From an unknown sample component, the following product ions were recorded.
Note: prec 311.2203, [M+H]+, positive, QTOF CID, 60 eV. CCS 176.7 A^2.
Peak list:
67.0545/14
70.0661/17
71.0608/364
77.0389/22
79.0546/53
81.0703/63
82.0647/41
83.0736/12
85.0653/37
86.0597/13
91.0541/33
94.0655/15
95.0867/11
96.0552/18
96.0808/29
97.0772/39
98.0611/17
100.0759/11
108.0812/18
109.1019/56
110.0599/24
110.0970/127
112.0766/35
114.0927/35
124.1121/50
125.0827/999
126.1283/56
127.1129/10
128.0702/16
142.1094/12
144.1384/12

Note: [M+H]+ assumed; M = 311.2203 - 1.0073 = 310.2130 Da.
We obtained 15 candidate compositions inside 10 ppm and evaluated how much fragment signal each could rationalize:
C14H26N6O2 +4.2 ppm, 92%
C9H24F2N10 -7.5 ppm, 36%
C19H26N4 -8.8 ppm, 86%
C14H26N6O2 accounts for m/z 112.0766 as C6H10NO+, something the runner-up C19H26N4 cannot do.
Going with C14H26N6O2 here - most fragments fit it, +4.2 ppm off, RDBE 5.
Key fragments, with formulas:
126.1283 C8H16N+, loss of C6H11N5O2
125.0827 C5H9N4+, loss of C9H18N2O2
110.0970 C7H12N+, loss of C7H15N5O2
109.1019 C8H13+, loss of C6H14N6O2
81.0703 C6H9+, loss of C8H18N6O2
79.0546 C6H7+, loss of C8H20N6O2
71.0608 C3H7N2+, loss of C11H20N4O2
Fragment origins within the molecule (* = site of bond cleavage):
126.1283 *CC1(CCC)CCCN1*
125.0827 *Cc1nnc(N(C)C)[nH]1
110.0970 *N1CCCC1(*)CCC
Conclusion: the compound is CCCC1(CO)CCCN1C(=O)NCc1nnc(N(C)C)[nH]1, formula C14H26N6O2.
